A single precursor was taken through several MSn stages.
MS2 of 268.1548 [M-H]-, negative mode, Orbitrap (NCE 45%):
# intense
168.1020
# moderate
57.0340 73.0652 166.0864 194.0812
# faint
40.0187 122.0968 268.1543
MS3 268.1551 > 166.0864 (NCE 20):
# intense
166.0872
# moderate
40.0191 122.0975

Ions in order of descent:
C14H22NO4- -(C5H10O2)-> C9H12NO2-
{"formula": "C14H23NO4", "smiles": "CC(C)(C)OC(=O)N1CC2(CCCC2)CC1C(=O)O", "name": "(S)-2-(tert-Butoxycarbonyl)-2-azaspiro[4.4]nonane-3-carboxylic acid"}
